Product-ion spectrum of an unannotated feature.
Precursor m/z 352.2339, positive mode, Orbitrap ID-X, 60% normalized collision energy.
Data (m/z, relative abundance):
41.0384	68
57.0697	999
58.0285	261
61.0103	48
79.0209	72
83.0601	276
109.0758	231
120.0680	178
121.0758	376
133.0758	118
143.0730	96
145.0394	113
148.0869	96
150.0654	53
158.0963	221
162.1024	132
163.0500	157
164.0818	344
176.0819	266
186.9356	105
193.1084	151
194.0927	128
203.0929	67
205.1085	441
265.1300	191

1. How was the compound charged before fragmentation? [M+H]+
2. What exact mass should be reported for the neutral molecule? 351.2270
3. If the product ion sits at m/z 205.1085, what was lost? C7H17NO2
4. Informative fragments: 57.0697 = butyl cation
5. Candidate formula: C17H29N5O3
6. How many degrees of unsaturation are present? 6
7. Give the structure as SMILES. COCC(=O)NC1CN(C(=O)N(C)CC(C)C)CC1c1nccn1C
